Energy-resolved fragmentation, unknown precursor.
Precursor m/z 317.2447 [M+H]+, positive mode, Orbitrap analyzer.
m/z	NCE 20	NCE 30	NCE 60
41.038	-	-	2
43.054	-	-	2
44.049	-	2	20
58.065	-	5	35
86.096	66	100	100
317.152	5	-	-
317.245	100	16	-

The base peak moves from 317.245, C17H29N6+, at the lowest energy to 86.096, C5H12N+, at the highest.
FORMULA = C17H28N6
SMILES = CCCN(C)Cc1nc2nc(C)cc(N3CCCCCC3)n2n1
NAME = {[7-(AZEPAN-1-YL)-5-METHYL-[1,2,4]TRIAZOLO[1,5-A]PYRIMIDIN-2-YL]METHYL}(METHYL)PROPYLAMINE
